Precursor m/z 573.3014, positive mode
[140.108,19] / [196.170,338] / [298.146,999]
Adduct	[2M+Na]+
Formula	C13H25NO3S
Smiles	CC(CS(C)(=O)=O)N(C(=O)CC(C)(C)C)C1CC1
Instrument	Bruker timsTOF Pro 2
Collision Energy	20/40/60 eV combined
Ccs	231.9
